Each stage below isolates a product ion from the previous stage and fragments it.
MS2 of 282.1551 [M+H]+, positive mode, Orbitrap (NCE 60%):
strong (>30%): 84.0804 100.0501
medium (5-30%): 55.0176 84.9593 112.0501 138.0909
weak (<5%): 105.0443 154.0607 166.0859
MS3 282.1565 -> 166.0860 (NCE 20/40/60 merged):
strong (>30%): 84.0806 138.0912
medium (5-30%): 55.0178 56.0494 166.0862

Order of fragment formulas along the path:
C12H20N5O3+ -(C3H8N4O)-> C9H12NO2+
1. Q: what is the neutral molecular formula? C12H19N5O3
2. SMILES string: Cn1cnn(CCC(=O)N2CCCCC2C(N)=O)c1=O
